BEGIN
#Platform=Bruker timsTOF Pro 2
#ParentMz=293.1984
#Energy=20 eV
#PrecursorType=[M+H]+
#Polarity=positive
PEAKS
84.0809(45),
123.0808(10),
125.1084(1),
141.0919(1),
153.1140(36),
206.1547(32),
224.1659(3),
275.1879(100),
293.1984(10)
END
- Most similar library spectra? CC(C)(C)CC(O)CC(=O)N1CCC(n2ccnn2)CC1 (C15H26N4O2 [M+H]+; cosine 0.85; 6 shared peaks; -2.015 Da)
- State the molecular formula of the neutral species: C15H24N4O2
- Which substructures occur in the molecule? amide, alcohol, piperidine
- Canonical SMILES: c1cn(C2CCCN(C(=O)CC3CCCCC3O)C2)nn1
- Proposed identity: 2-[(1S,2R)-2-hydroxycyclohexyl]-1-[3-(1H-1,2,3-triazol-1-yl)piperidin-1-yl]ethan-1-one
